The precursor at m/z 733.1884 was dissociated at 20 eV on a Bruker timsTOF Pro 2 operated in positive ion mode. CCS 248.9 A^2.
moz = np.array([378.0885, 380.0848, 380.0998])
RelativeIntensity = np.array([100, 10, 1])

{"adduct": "[2M+Na]+", "formula": "C18H17N3O3S"}
